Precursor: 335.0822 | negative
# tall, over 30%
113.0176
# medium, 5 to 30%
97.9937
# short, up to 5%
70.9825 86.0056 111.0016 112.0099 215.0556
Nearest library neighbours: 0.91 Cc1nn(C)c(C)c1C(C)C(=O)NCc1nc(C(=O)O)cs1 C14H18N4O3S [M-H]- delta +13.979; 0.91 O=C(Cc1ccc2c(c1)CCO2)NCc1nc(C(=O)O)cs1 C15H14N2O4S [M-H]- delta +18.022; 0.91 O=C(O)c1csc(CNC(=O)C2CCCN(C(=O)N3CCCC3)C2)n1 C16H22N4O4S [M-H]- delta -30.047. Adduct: [M-H]-. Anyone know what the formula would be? C14H16N4O4S. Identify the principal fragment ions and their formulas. 113.0176 C4H5N2S-; 112.0099 C4H4N2S-. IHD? 9. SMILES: CCc1n[nH]c(=O)c(C(=O)NCc2nc(C(=O)O)cs2)c1CC. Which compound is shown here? 2-{[(5,6-diethyl-3-oxo-2,3-dihydropyridazin-4-yl)formamido]methyl}-1,3-thiazole-4-carboxylic acid. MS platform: Bruker timsTOF Pro 2. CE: 60 eV. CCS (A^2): 190.4.
